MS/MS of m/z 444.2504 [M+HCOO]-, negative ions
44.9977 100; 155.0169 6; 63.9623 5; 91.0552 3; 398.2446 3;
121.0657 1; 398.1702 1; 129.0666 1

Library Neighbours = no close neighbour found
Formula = C23H33N3O3
Groups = amide; methoxy; urea; benzene ring; piperidine; pyrrolidine
Smiles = COc1cccc(CC(NC(=O)C2CCCN(C(=O)N3CCCC3)C2)C2CC2)c1
Instrument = Orbitrap ID-X, MSn scans merged into one pseudo-MS2
Collision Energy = NCE 15/20/40/60 merged
